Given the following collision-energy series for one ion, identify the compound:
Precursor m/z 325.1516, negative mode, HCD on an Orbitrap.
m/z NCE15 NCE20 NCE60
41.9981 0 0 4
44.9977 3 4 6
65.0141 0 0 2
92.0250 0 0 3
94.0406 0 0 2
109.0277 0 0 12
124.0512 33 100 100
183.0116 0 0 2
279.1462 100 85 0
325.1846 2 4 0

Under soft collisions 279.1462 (C13H19N4O3-) leads; under hard collisions 124.0512 (C5H6N3O-) leads.
ADDUCT: [M+HCOO]-
FORMULA: C13H20N4O3
SMILES: COc1nccc(NC(=O)NC2CCOC(C)(C)C2)n1
